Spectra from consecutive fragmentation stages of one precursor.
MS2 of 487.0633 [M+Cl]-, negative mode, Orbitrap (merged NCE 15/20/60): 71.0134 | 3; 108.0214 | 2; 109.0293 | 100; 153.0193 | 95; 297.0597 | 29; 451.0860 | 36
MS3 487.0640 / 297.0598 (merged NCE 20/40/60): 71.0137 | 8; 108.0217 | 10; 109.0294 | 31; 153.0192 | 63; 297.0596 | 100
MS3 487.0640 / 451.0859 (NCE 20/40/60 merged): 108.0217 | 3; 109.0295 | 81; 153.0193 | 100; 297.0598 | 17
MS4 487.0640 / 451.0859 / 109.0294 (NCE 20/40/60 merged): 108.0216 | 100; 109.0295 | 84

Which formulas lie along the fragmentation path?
C20H20ClO12-, minus C7H7ClO4 gives C13H13O8-
C20H20ClO12-, minus ClH gives C20H19O12-, minus C14H14O10 gives C6H5O2-
{"formula": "C20H20O12", "class": "Benzene and substituted derivatives / Benzoic acids and derivatives", "smiles": "O=C(OCC1OC(OC(=O)c2ccc(O)c(O)c2)C(O)C(O)C1O)c1ccc(O)c(O)c1", "name": "[(2R,3S,4S,5R,6S)-6-(3,4-dihydroxybenzoyl)oxy-3,4,5-trihydroxyoxan-2-yl]methyl 3,4-dihydroxybenzoate"}
